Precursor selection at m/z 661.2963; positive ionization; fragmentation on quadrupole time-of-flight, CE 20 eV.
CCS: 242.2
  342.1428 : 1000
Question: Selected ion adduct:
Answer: [2M+Na]+
Question: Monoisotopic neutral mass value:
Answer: 319.1532
Question: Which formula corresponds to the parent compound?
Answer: C16H21N3O4
Question: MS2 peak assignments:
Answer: 342.1428 C16H21N3NaO4+
